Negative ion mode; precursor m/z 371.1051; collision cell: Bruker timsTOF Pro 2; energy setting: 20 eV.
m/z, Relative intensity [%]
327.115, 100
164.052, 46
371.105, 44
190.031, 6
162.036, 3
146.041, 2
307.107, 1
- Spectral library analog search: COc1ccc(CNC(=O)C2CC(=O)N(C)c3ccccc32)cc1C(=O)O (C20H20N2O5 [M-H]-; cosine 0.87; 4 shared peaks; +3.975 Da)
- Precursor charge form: [M-H]-
- Exact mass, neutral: 372.1121
- Molecular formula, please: C19H17FN2O5
- Top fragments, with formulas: 327.115 C18H16FN2O3-, 190.031 C10H5FNO2-, 164.052 C9H7FNO-, 162.036 C9H5FNO-
- Structure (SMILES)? COc1ccc(CNC(=O)C2CC(=O)Nc3cc(F)ccc32)cc1C(=O)O
